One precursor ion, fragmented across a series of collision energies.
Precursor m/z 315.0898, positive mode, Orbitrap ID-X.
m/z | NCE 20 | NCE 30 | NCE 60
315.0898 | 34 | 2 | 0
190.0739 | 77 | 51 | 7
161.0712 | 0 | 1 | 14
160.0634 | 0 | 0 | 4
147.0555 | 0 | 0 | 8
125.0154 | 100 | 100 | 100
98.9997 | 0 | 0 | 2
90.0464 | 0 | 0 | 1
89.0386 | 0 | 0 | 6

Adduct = [M+H]+
Fragments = 190.0739 C10H10N2O2+; 161.0712 C9H9N2O+; 125.0154 C7H6Cl+
Formula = C17H15ClN2O2
Smiles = COc1cc(N)c2nc(OCc3cccc(Cl)c3)ccc2c1
